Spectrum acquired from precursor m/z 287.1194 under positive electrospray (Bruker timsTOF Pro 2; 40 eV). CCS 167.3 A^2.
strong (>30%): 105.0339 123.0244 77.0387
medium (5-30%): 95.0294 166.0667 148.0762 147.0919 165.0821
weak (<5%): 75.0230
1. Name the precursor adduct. [M+H]+
2. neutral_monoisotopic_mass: 286.1118
3. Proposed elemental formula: C16H15FN2O2
4. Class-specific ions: 105.0339 = benzoyl; 77.0387 = phenyl
5. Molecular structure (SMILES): O=C(NCCNC(=O)c1ccc(F)cc1)c1ccccc1
